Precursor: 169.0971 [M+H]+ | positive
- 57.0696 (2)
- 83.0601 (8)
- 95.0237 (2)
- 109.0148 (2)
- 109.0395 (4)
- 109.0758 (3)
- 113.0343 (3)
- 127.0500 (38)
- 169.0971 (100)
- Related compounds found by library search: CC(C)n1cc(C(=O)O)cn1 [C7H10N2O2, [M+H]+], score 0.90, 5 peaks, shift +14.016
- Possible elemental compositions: C8H12N2O2 (-0.3 ppm)
- Formula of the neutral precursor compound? C8H12N2O2
- What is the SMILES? C(=O)(O)c1cn(C)nc1C(C)C
- Instrument: Orbitrap ID-X
- Collision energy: NCE 20
